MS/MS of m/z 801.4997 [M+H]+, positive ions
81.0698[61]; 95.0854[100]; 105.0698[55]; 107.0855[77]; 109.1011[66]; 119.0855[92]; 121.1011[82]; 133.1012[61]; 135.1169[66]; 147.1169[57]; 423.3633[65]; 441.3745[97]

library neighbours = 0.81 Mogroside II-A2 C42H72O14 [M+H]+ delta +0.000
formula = C42H72O14
fragments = 441.3745 C30H49O2+; 119.0855 C9H11+; 95.0854 C7H11+
class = Lipids and lipid-like molecules > Steroids and steroid derivatives > Steroidal glycosides
np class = Terpenoids; Triterpenoids
name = Mogroside IIe
smiles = CC(CCC(OC1OC(CO)C(O)C(O)C1O)C(C)(C)O)C1CCC2(C)C3CC=C4C(CCC(OC5OC(CO)C(O)C(O)C5O)C4(C)C)C3(C)C(O)CC12C
main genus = Siraitia
instrument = Orbitrap ID-X, MSn scans merged into one pseudo-MS2
collision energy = merged NCE 15/20/40/60
